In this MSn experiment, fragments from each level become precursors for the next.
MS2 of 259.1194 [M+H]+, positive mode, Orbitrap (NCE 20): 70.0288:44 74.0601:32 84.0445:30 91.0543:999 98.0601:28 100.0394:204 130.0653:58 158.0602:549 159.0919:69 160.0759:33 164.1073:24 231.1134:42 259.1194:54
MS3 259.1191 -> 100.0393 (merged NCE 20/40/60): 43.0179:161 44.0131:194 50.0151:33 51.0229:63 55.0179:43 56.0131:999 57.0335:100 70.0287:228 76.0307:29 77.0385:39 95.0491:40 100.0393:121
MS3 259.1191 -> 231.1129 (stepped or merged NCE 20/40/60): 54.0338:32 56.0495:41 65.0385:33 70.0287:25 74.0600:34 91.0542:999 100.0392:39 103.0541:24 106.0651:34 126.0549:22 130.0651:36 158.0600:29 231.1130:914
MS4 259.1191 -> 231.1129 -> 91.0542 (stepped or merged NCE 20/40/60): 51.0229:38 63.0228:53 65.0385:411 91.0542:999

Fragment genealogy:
C13H15N4O2+ -(C9H9N3)-> C4H6NO2+
C13H15N4O2+ -(N2)-> C13H15N2O2+ -(C6H8N2O2)-> C7H7+
formula: C13H14N4O2
smiles: O=C(c1cn(Cc2ccccc2)nn1)N1CC(O)C1
